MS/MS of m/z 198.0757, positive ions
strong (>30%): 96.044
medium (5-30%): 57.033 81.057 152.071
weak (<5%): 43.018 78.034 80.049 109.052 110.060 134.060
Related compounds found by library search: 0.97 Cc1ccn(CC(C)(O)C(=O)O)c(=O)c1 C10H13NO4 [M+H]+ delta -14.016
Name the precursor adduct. [M+H]+
If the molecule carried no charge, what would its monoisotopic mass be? 197.0688
Formulas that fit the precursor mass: C7H13F2NOS (-0.9 ppm), C9H11NO4 (-2.0 ppm), C10H12FNS (+4.9 ppm)
What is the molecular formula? C9H11NO4
Annotated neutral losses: CH2O2 (formic acid (or H2O + CO)) to 152.071
What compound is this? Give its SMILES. CC(O)(Cn1ccccc1=O)C(=O)O
Which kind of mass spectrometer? Orbitrap ID-X
Which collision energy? 60% (normalized)
